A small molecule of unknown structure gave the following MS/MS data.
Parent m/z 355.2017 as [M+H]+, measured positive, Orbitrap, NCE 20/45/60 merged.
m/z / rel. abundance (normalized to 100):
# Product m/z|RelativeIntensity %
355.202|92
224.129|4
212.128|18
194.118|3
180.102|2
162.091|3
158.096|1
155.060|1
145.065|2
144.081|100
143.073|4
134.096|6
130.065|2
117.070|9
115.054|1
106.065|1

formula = C21H26N2O3
rdbe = 10
class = Alkaloids and derivatives / Yohimbine alkaloids
groups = ester, alcohol, methoxy, tertiary amine, benzene ring, indole, piperidine
name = .beta.-Yohimbine
smiles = COC(=O)C1C(O)CCC2CN3CCc4c([nH]c5ccccc45)C3CC21
reported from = Catharanthus roseus, Rauvolfia serpentina, among others
